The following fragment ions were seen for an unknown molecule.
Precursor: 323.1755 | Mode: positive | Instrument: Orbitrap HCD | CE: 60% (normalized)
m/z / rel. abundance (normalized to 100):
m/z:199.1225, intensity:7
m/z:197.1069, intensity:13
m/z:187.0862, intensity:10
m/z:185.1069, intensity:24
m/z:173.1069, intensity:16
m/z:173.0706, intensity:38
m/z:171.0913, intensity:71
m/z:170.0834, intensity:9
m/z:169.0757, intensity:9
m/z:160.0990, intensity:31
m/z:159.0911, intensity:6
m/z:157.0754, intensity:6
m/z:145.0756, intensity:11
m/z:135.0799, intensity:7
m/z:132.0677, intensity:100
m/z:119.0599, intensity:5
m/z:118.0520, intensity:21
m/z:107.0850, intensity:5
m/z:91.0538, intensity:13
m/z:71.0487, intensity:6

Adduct [M+H]+ -> M = 323.1755 - 1.0073 = 322.1682 Da
5 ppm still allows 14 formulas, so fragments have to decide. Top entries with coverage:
C11H24FN6O2P 0.0 ppm, 93%
C20H22N2O2 +0.3 ppm, 100%
C15H23ClN6 +3.0 ppm, 91%
C17H23FN2O3 -3.3 ppm, 95%
Fragment-based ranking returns C20H22N2O2; error = +0.3 ppm, RDBE = 11.
Which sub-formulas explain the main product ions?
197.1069 C13H13N2+, loss of C7H10O2
185.1069 C12H13N2+, loss of C8H10O2
173.1069 C11H13N2+, loss of C9H10O2
173.0706 C10H9N2O+, loss of C10H14O
171.0913 C11H11N2+, loss of C9H12O2
160.0990 C10H12N2+, loss of C10H11O2
132.0677 C8H8N2+, loss of C12H15O2
118.0520 C7H6N2+, loss of C13H17O2
91.0538 C7H7+, loss of C13H16N2O2
Product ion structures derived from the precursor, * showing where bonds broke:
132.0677 *Cn1c(*)nc2ccccc21
118.0520 *c1nc2ccccc2n1*
91.0538 *c1ccccc1C
Formula C20H22N2O2 - structure Cc1ccccc1OCCn1c(C2CCCO2)nc2ccccc21.
